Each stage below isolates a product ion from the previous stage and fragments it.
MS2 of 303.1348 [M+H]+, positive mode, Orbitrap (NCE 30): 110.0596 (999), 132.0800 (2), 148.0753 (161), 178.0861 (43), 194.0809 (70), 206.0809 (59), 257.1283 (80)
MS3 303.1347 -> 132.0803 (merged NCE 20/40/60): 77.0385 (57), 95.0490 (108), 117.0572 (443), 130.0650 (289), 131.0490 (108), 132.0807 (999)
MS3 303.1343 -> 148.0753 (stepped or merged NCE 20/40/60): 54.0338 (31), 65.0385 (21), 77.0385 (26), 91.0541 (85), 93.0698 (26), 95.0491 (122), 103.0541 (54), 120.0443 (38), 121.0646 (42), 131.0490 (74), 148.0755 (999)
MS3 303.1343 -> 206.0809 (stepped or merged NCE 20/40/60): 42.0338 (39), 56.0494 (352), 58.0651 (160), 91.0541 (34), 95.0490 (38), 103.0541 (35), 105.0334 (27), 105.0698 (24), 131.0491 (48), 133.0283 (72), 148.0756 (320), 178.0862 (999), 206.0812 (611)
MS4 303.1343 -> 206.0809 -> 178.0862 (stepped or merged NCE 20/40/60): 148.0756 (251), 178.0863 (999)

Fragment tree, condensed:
C16H19N2O4+ -(C7H9NO4)-> C9H10N+
C16H19N2O4+ -(C7H9NO3)-> C9H10NO+
C16H19N2O4+ -(C5H7NO)-> C11H12NO3+ -(CO)-> C10H12NO2+
{"formula": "C16H18N2O4", "smiles": "Cc1nc(CN2CCOc3ccccc3C2C(=O)O)oc1C", "name": "4-[(4,5-dimethyl-1,3-oxazol-2-yl)methyl]-2,3,4,5-tetrahydro-1,4-benzoxazepine-5-carboxylic acid"}
